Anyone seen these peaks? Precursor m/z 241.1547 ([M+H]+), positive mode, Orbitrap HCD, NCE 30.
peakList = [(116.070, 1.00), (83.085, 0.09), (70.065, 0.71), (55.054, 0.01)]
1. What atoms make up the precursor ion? C12H21N2O3+
2. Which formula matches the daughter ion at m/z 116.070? C5H10NO2+
3. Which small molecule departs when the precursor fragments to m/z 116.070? C7H11NO
4. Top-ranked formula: C12H20N2O3
5. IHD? 4
6. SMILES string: O=C(O)C1CCCN1C(=O)NC1CCCCC1
